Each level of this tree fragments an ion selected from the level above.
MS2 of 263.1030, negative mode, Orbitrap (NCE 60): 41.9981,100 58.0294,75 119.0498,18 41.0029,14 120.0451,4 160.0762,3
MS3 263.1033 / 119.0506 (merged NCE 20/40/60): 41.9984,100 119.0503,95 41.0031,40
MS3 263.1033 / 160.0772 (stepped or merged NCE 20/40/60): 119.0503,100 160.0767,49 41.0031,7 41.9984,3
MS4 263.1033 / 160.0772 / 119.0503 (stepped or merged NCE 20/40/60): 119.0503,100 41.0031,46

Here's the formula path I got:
C13H15N2O4-, minus C3H5NO3 gives C10H10NO-, minus C2H3N gives C8H7O-
1. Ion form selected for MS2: [M-H]-
2. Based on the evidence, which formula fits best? C13H16N2O4
3. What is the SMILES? CC(C)(CC(N)=O)NC(=O)c1ccc(C(=O)O)cc1
